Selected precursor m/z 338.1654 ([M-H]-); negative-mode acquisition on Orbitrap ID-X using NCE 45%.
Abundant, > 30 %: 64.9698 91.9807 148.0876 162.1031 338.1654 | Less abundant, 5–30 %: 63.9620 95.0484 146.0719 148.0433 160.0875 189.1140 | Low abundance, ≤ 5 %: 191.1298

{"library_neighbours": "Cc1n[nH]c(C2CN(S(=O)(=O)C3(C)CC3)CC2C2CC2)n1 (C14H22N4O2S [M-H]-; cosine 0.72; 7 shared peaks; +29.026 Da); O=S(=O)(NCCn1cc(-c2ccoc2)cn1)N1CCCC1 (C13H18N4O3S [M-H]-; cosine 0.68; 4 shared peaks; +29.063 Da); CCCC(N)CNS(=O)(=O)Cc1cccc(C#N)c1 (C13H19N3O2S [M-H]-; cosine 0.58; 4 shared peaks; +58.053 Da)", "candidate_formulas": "C15H25N5O2S (-0.6 ppm), C13H19F2N9 (-1.4 ppm), C10H26ClN9S (+1.9 ppm), C17H26ClN3O2 (+3.9 ppm), C12H26FN5O3S (-4.0 ppm); 15 CHNOPSFCl formulas within 5 ppm", "formula": "C15H25N5O2S", "rdbe": "6", "smiles": "C1(c2n[nH]c(C)n2)CN(S(=O)(=O)N2CCCCC2)CC1C1CC1"}
